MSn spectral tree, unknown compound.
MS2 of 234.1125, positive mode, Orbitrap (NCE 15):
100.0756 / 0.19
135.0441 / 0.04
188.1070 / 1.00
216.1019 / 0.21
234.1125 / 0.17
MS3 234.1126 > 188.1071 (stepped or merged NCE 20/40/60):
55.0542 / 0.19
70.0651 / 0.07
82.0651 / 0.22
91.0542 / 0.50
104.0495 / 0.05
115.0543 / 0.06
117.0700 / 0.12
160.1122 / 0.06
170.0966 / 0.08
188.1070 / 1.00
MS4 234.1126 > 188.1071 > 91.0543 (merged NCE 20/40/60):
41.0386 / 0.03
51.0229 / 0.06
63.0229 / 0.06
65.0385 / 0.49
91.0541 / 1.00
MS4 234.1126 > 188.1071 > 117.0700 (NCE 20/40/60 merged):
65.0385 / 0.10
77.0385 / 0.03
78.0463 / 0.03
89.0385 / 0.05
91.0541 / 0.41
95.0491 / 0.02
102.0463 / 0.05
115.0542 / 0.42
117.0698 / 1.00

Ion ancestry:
C13H16NO3+ -(CH2O2)-> C12H14NO+ -(C5H7NO)-> C7H7+
C13H16NO3+ -(CH2O2)-> C12H14NO+ -(C3H5NO)-> C9H9+
Precursor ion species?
[M+H]+
Formula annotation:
C13H15NO3
Elucidated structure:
O=C(O)C(c1ccccc1)N1CCCCC1=O
